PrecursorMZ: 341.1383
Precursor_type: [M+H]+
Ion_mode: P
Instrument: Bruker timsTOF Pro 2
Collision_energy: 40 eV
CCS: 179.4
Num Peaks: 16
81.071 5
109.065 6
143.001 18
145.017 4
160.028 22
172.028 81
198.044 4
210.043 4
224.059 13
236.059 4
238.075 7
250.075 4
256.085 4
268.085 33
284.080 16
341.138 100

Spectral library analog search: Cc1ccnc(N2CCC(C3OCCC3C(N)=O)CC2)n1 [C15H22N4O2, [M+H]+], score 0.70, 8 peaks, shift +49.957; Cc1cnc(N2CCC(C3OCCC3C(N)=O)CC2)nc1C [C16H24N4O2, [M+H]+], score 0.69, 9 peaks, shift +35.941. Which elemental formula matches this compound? C15H21ClN4O3. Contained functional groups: amide; methoxy; pyrrolidine; pyrimidine; aryl chloride. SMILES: CCNC(=O)C12CCOCC1CN(c1nc(OC)ncc1Cl)C2. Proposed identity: 2-(5-chloro-2-methoxypyrimidin-4-yl)-N-ethyl-octahydropyrano[3,4-c]pyrrole-7a-carboxamide.
